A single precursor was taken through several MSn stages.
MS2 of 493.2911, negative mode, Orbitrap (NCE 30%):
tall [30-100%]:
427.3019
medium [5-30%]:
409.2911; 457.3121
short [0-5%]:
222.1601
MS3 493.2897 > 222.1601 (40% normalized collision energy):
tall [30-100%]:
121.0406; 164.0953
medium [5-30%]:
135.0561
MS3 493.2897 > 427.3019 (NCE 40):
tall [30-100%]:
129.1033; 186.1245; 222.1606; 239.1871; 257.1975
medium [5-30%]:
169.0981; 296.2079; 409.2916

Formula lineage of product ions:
C21H42ClN6O5- -(C9H22ClN3O4)-> C12H20N3O-
C21H42ClN6O5- -(CH3ClO)-> C20H39N6O4-
adduct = [M+Cl]-
formula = C21H42N6O5
smiles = C(CN)CCC(NC(=O)C(CO)NC(=O)C(N)CC(C)C)C(=O)NC(CC(C)C)C(N)=O
name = LSKL, Inhibitor of Thrombospondin (TSP-1)
